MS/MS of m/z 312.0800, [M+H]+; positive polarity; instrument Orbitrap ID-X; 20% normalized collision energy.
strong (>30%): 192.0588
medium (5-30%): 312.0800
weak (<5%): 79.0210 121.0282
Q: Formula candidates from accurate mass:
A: C16H13N3O2S (-0.4 ppm), C11H14ClN7S (+2.4 ppm), C10H16Cl2FN5O (+3.6 ppm); 30 CHNOPSFCl formulas within 5 ppm
Q: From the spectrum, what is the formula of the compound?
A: C16H13N3O2S
Q: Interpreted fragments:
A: 192.0588 C9H10N3S+, 121.0282 C7H5O2+
Q: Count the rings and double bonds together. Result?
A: 12
Q: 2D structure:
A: O=C(Nc1nnc(Cc2ccccc2)s1)c1ccccc1O
Q: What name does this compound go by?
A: N-(5-benzyl-1,3,4-thiadiazol-2-yl)-2-hydroxybenzamide
